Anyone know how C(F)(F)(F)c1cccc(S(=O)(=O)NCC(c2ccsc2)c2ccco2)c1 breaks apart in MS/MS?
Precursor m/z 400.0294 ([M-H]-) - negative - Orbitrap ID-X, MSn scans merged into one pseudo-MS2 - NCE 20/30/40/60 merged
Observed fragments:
56.9803	163
68.9957	42
77.9655	45
79.9811	43
82.9961	81
106.9960	131
109.0118	44
120.0255	86
133.0116	171
135.0272	999
145.0269	472
160.0378	461
163.0217	723
208.9885	246
223.9995	527
400.0287	421
